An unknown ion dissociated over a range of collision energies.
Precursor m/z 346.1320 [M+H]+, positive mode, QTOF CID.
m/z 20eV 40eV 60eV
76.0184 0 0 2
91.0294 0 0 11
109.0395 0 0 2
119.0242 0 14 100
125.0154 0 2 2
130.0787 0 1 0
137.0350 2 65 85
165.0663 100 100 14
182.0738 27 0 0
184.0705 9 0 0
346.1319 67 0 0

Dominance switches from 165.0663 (C8H9N2O2+) to 119.0242 (C6H3N2O+) across the collision energy range.
1. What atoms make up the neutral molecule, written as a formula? C18H20ClN3O2
2. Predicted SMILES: CCn1cc(NC(=O)N2CC(Cc3ccccc3Cl)C2)ccc1=O
